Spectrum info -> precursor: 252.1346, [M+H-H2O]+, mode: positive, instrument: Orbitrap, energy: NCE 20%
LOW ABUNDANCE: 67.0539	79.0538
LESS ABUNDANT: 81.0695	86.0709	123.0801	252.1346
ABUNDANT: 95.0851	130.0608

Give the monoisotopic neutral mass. 269.1376. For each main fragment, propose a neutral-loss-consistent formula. 130.0608 C4H8N3O2+, 123.0801 C8H11O+, 95.0851 C7H11+, 86.0709 C3H8N3+, 81.0695 C6H9+. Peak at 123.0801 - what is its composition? C8H11O+. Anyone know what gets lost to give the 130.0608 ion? C8H10O. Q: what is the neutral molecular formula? C12H19N3O4. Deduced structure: C1CCCCC1(O)CC(=O)NCCc1nc(=O)o[nH]1.
